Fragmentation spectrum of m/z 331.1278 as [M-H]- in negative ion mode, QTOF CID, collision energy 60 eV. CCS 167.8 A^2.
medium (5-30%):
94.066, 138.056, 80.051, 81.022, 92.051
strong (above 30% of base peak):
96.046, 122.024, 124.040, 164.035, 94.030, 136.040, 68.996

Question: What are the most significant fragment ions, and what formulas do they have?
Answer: 164.035 C8H6NO3-; 124.040 C6H6NO2-; 122.024 C6H4NO2-; 96.046 C5H6NO-; 94.030 C5H4NO-
Question: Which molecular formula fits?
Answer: C15H19F3N2O3
Question: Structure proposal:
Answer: O=C(Cn1c(C)cc(O)cc1=O)NC(C1CCCC1)C(F)(F)F
